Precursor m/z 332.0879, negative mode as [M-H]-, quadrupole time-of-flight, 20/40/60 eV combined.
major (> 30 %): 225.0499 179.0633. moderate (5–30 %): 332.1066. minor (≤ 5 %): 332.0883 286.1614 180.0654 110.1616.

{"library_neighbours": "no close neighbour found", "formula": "C16H16FN3O2S", "fragments": "225.0499 C10H10FN2OS-; 179.0633 C9H8FN2O-", "smiles": "Cc1[nH]ccc1C(=O)N1CSCC1C(=O)Nc1ccc(F)cc1"}
